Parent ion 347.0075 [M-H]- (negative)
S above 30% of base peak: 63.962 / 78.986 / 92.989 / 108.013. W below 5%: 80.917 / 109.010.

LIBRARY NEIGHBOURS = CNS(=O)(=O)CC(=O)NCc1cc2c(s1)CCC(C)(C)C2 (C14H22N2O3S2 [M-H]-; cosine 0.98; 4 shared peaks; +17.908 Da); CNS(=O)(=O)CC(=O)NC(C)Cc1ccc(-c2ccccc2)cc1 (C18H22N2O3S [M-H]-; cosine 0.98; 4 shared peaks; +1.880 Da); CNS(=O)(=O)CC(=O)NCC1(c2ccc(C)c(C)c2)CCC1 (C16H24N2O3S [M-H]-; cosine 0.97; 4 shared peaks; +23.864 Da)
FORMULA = C12H17BrN2O3S
FRAGMENTS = 108.013 C2H6NO2S-, 92.989 CH3NO2S-, 78.986 CH3O2S-, 63.962 O2S-
GROUPS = amide, sulfonamide, benzene ring, aryl bromide
SMILES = CNS(=O)(=O)CC(=O)NC(C)Cc1ccc(Br)cc1
INSTRUMENT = Bruker timsTOF Pro 2
COLLISION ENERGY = 60 eV
CCS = 169.7
